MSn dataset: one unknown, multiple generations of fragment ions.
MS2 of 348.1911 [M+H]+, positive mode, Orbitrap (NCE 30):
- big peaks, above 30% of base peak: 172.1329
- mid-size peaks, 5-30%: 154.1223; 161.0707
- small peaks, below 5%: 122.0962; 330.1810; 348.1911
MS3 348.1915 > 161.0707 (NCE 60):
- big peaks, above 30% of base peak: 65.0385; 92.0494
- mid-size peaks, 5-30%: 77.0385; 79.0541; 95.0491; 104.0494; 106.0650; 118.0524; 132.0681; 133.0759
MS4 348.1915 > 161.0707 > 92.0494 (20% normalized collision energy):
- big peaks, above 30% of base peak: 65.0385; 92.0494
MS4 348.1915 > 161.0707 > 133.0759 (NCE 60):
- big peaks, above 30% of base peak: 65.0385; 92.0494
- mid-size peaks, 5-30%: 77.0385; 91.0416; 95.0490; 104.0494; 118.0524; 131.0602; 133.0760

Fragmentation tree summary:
C18H26N3O4+ -(C9H17NO3)-> C9H9N2O+ -(C3H3NO)-> C6H6N+
C18H26N3O4+ -(C9H17NO3)-> C9H9N2O+ -(CO)-> C8H9N2+
Question: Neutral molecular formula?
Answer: C18H25N3O4
Question: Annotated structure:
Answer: COCC1(O)CCN(C(C)C(=O)N2CC(=O)Nc3ccccc32)CC1
